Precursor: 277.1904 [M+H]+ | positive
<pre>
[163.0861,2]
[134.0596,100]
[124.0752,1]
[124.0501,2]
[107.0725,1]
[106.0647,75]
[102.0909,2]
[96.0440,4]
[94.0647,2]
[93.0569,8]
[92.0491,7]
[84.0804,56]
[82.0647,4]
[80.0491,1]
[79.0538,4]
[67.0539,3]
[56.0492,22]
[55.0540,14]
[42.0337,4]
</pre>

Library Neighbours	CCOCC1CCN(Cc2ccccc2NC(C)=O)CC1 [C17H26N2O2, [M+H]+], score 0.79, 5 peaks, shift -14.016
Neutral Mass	276.1838
Formula	C16H24N2O2
Rdbe	6
Smiles	CC(C)OC1CCN(C(=O)CCc2cccnc2)CC1
Instrument	Orbitrap ID-X
Collision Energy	NCE 60%
